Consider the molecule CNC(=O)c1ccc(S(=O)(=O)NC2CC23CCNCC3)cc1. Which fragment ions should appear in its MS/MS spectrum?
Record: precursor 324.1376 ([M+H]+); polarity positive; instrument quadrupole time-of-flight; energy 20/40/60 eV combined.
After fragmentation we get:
98.0958 (10, C6H12N+), 108.0813 (4, C7H10N+), 109.0887 (22, C7H11N+), 110.0954 (15, C7H12N+), 134.0621 (6, C5H12NOS+), 160.0866 (5), 215.0468 (9, C8H11N2O3S+), 295.1095 (18, C14H19N2O3S+), 295.1310 (4), 307.1126 (11, C15H19N2O3S+), 324.1387 (100, C15H22N3O3S+)
CCS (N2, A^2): 201.1
